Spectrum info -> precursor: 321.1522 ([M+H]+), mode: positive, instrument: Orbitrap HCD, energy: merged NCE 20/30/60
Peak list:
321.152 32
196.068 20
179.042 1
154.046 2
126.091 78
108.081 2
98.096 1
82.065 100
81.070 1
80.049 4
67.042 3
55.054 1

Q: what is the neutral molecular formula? C16H18F2N4O. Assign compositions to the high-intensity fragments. 196.068 C9H8F2N3+, 126.091 C7H12NO+, 82.065 C5H8N+, 80.049 C5H6N+, 67.042 C4H5N+. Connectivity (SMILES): C1(CCC(=O)Nc2cc(-c3cc(F)cc(F)c3)[nH]n2)CCNC1.
